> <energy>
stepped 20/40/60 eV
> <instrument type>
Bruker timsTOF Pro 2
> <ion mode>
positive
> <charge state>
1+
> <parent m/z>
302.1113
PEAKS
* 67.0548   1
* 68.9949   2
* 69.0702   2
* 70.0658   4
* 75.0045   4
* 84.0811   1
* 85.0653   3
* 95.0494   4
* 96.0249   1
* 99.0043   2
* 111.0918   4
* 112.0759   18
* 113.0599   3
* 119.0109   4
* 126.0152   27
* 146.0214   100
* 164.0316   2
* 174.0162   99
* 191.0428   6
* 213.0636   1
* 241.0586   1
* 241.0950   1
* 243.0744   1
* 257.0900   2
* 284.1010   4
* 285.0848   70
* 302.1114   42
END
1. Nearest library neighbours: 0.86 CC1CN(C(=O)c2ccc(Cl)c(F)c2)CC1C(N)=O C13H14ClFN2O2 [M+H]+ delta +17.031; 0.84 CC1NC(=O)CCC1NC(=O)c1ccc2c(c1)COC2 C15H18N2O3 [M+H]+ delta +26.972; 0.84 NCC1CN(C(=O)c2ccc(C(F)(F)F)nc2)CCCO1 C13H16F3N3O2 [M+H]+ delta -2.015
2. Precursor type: [M+H]+
3. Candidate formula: C13H14F3N3O2
4. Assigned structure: CC1NC(=O)CCC1NC(=O)c1cncc(C(F)(F)F)c1
5. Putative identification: N-(2-methyl-6-oxopiperidin-3-yl)-5-(trifluoromethyl)pyridine-3-carboxamide
